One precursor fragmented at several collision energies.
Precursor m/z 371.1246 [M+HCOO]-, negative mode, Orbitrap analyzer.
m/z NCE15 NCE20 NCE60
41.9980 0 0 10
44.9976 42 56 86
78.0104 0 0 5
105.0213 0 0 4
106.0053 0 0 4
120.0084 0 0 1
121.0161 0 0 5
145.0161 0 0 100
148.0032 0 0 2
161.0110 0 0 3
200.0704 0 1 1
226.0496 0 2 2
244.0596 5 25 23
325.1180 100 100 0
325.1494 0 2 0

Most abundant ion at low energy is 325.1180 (C18H17N2O4-); at high energy it is 145.0161 (C8H3NO2-).
- Can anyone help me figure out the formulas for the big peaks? 325.1180 C18H17N2O4-, 145.0161 C8H3NO2-, 41.9980 CNO-
- Neutral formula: C18H18N2O4
- What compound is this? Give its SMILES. CC(C)CNC(=O)c1ccc2c(c1)C(=O)N(Cc1ccco1)C2=O
